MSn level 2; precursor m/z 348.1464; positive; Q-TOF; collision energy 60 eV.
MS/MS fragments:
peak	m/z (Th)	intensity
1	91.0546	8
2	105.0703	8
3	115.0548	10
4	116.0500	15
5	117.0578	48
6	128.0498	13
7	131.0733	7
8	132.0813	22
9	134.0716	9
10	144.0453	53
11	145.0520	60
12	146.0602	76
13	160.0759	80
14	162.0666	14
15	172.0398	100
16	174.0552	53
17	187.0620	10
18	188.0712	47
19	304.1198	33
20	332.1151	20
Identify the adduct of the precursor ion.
[M+H]+
Deduce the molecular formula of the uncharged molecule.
C19H17N5O2
What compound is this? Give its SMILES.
CC1(C)C(=O)Nc2ccc(C(=O)Nc3ccc(-n4cncn4)cc3)cc21
